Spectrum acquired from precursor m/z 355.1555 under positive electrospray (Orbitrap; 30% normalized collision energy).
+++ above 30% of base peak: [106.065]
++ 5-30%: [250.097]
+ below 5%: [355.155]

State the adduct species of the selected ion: [M+H]+. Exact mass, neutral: 354.1481. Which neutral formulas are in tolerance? C22H18N4O (+0.5 ppm), C22H26S2 (+1.8 ppm), C11H21ClF2N8O (-3.6 ppm); 37 CHNOPSFCl formulas within 5 ppm. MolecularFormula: C22H18N4O. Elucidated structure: O=C(NCCc1ccncc1)c1cc(-c2ccncc2)nc2ccccc12.
